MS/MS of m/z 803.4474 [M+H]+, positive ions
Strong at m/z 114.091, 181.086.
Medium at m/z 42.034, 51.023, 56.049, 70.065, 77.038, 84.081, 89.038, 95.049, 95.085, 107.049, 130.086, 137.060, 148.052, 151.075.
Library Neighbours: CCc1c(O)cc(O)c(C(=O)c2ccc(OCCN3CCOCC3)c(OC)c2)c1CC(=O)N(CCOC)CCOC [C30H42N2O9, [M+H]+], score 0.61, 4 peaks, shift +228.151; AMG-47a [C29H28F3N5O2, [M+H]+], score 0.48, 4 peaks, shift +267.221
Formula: C46H62N2O10
Fragments: 181.086 C10H13O3+, 151.075 C9H11O2+, 114.091 C6H12NO+, 107.049 C7H7O+, 70.065 C4H8N+
Smiles: COc1ccc(CCC(OC(=O)C2CCCCN2C(=O)C(c2cc(OC)c(OC)c(OC)c2)C2CCCCC2)c2cccc(OCCN3CCOCC3)c2)cc1OC
Name: SAFit2
Instrument: Orbitrap ID-X, MSn scans merged into one pseudo-MS2
Collision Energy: stepped or merged NCE 20/30/40/60
